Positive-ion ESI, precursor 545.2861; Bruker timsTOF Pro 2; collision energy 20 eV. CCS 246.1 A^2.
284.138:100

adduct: [2M+Na]+
formula: C14H19N3O2
precursor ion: C28H38N6NaO4+
fragments: 284.138 C14H19N3NaO2+
rdbe: 7
